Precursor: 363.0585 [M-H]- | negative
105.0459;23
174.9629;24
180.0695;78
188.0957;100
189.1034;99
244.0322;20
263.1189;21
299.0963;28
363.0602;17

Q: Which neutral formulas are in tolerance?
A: C17H17ClN2O3S (+2.6 ppm), C15H19ClF2N2S2 (+3.2 ppm), C20H13ClF4 (+4.4 ppm), C13H16O12 (+4.4 ppm); 78 CHNOPSFCl formulas within 5 ppm
Q: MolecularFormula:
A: C17H17ClN2O3S
Q: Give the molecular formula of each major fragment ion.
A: 189.1034 C11H13N2O-, 188.0957 C11H12N2O-, 174.9629 C6H4ClO2S-, 105.0459 C6H5N2-
Q: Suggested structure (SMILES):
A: O=C1CCCCN1c1ccc(NS(=O)(=O)c2ccccc2Cl)cc1
Q: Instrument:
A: Orbitrap ID-X
Q: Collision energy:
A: 60% (normalized)
